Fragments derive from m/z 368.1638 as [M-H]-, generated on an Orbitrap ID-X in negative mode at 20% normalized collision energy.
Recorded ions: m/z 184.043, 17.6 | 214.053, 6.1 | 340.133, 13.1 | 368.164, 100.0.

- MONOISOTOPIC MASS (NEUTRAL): 369.1722
- Best-matching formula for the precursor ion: C17H26N3O4S-
- Deduce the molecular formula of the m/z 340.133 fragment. C15H22N3O4S-
- Neutral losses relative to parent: C2H4 (ethylene) to 340.133
- Top-ranked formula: C17H27N3O4S
- Which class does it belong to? Benzoic acids and derivatives
- Structure, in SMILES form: CCN1CCCC1CNC(=O)c1cc(S(=O)(=O)CC)c(N)cc1OC
- What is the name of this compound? amisulpride
